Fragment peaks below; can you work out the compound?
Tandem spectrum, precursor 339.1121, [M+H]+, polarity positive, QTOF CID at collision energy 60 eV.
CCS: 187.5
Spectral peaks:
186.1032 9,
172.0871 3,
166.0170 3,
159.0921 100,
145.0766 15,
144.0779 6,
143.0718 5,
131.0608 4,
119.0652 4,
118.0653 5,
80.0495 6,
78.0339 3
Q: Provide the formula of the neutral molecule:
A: C17H15ClN6
Q: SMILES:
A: Cc1cc(C)n(-c2ccc(CNc3ncc(C#N)cc3Cl)cn2)n1
